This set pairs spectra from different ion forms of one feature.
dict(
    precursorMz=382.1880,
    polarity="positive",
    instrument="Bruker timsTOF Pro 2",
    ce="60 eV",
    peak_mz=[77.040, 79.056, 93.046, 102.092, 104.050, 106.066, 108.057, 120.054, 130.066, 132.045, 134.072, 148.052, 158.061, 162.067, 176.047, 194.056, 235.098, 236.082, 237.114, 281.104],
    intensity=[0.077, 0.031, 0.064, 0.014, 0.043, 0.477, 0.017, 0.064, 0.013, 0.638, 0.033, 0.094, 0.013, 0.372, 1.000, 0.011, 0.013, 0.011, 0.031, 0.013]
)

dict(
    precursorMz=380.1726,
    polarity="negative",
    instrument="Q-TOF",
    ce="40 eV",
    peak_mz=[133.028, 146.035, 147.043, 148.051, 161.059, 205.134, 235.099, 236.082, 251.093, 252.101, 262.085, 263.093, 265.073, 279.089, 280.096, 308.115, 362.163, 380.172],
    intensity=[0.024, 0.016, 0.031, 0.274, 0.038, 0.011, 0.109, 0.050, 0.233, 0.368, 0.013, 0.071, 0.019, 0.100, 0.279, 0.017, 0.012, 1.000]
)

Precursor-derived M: 381.1807 from 382.1880 as [M+H]+, 381.1799 from 380.1726 as [M-H]-.
1. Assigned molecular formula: C20H23N5O3
2. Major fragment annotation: from the [M-H]- precursor, 279.089 C15H11N4O2-, 263.093 C15H11N4O-, 251.093 C14H11N4O-, 235.099 C14H11N4-, 148.051 C7H6N3O-
3. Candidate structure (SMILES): Cn1ncc2c(O)c(C(=O)Nc3ccccc3CN3CCC(O)CC3)cnc21
